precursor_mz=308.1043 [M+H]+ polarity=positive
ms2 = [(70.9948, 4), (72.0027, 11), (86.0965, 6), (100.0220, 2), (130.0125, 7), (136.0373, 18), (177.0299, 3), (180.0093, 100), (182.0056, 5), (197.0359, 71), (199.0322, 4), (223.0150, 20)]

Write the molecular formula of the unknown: C12H16F3N3OS. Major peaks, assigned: 223.0150 C7H6F3N2OS+; 197.0359 C6H8F3N2S+; 180.0093 C6H5F3NS+; 86.0965 C5H12N+. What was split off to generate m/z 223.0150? C5H11N. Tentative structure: FC(F)(F)C(NC(=O)NC1(CC)CC1)c1nc(C)cs1. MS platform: Bruker timsTOF Pro 2. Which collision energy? 20/40/60 eV combined. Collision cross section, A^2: 161.5.
